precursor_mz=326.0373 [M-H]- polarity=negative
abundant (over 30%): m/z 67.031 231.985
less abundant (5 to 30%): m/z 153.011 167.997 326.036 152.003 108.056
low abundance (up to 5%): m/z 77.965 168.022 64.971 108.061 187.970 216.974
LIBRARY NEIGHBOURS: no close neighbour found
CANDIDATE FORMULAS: C13H14ClN3O3S (+0.4 ppm), C8H17ClF3N3OS2 (-2.4 ppm), C6H17Cl2FN5O3P (+4.8 ppm), C9H7F2N9OS (-5.1 ppm), C10H9F4N3O5 (-10.0 ppm); 91 CHNOPSFCl formulas within 10 ppm
FORMULA: C13H14ClN3O3S
PRECURSOR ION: C13H13ClN3O3S-
FRAGMENTS: 231.985 C8H7ClNO3S-, 153.011 C8H6ClO-, 108.056 C5H6N3-, 77.965 NO2S-, 67.031 C3H3N2-
RDBE: 8
SMILES: O=S(=O)(NCCn1ccnc1)c1cc(Cl)cc2c1OCC2
NAME: 5-chloro-N-[2-(1H-imidazol-1-yl)ethyl]-2,3-dihydro-1-benzofuran-7-sulfonamide
INSTRUMENT: Bruker timsTOF Pro 2
COLLISION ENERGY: 40 eV
CCS: 172.2
